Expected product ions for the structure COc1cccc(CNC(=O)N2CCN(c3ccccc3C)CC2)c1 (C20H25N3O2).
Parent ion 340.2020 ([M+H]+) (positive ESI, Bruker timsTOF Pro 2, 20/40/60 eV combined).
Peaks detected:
91.0543 [6],
117.0575 [2],
118.0657 [6],
119.0734 [13],
121.0651 [7],
132.0810 [4],
134.0970 [41],
175.1236 [3],
177.1395 [100],
203.1183 [3]
Ion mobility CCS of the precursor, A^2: 178.3
